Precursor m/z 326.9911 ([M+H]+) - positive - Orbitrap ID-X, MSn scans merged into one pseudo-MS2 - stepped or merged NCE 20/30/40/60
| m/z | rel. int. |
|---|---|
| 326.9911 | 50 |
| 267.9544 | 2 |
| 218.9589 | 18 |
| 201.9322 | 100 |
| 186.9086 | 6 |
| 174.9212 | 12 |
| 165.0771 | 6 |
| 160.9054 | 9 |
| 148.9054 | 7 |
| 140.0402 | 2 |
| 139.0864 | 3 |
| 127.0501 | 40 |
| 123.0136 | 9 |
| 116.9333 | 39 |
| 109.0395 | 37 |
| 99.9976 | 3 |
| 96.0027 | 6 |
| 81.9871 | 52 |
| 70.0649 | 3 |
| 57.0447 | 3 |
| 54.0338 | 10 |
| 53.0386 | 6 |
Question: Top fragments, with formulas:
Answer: 201.9322 C6H5BrNS+, 109.0395 C5H5N2O+, 81.9871 C4H2S+
Question: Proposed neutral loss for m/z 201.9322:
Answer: C5H7N3O
Question: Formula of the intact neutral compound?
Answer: C11H11BrN4OS
Question: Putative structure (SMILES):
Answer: c1(C(=O)NN=C(C)c2ccc(Br)s2)cc(C)[nH]n1
Question: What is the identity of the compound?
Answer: N'-[1-(5-bromo-2-thienyl)ethylidene]-3-methyl-1H-pyrazole-5-carbohydrazide
